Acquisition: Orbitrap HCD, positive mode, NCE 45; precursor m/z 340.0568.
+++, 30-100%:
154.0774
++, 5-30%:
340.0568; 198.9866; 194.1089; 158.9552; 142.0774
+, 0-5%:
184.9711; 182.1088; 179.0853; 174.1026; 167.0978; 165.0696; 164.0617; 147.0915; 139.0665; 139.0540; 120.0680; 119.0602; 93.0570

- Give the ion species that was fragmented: [M+H]+
- What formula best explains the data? C13H15BrFN5
- Which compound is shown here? 4-{3-[(4-bromo-1H-pyrazol-1-yl)methyl]azetidin-1-yl}-6-ethyl-5-fluoropyrimidine
- SMILES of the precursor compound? CCc1ncnc(N2CC(Cn3cc(Br)cn3)C2)c1F
